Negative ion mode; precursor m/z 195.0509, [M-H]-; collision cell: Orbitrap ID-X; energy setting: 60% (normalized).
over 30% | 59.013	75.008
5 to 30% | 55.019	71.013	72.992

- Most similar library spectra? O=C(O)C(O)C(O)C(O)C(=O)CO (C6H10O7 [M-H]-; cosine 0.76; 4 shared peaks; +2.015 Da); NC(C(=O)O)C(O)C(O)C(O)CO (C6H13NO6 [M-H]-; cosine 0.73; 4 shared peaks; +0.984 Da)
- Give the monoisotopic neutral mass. 196.0583
- Candidate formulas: C6H12O7 (-0.6 ppm), C7H11ClF2N2 (+1.5 ppm)
- Which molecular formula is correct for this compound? C6H12O7
- Peak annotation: 75.008 C2H3O3-; 72.992 C2HO3-; 71.013 C3H3O2-; 59.013 C2H3O2-; 55.019 C3H3O-
- Class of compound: Carbohydrates and carbohydrate conjugates
- Predicted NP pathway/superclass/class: Carbohydrates > Saccharides > Monosaccharides
- Which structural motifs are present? carboxylic acid, alcohol
- Inferred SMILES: O=C(O)C(O)C(O)C(O)C(O)CO
- Proper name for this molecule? gluconic acid
- Name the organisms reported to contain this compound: Escherichia coli, Arabidopsis thaliana, Vicia faba, Penicillium expansum, among others
